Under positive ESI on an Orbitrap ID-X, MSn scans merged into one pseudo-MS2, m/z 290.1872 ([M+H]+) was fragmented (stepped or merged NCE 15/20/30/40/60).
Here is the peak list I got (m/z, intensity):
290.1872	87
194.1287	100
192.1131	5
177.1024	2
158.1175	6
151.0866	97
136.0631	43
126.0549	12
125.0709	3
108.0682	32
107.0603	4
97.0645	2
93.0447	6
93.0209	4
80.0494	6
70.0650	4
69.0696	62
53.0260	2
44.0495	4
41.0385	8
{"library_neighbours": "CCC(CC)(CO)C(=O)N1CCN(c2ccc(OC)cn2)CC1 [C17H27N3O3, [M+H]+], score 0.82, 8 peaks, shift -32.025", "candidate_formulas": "C9H23N9S (+0.7 ppm), C13H24FN3O3 (-0.9 ppm), C14H28NO3P (-2.6 ppm), C16H23N3O2 (+3.1 ppm), C15H28ClNO2 (-3.2 ppm)", "formula": "C16H23N3O2", "fragments": "194.1287 C10H16N3O+; 151.0866 C8H11N2O+; 136.0631 C7H8N2O+; 108.0682 C6H8N2+; 69.0696 C5H9+", "smiles": "COc1ccc(N2CCN(C(=O)C3CCCC3)CC2)nc1"}
